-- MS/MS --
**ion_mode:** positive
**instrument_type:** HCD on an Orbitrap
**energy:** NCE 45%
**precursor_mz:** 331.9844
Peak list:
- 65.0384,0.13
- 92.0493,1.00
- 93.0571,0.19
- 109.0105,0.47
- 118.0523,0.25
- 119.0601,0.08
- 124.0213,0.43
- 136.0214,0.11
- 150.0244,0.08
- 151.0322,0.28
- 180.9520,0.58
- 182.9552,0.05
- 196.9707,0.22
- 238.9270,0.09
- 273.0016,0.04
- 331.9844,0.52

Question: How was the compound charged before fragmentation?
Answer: [M+H]+
Question: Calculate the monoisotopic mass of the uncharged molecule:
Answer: 330.9779
Question: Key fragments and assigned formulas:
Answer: 238.9270 C8H4BrN2S+, 93.0571 C6H7N+, 92.0493 C6H6N+
Question: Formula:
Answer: C14H10BrN3S
Question: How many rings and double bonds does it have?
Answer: 11
Question: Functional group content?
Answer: aniline nitrogen; benzene ring; aryl bromide
Question: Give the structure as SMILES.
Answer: Brc1ccc(-c2nnc(Nc3ccccc3)s2)cc1
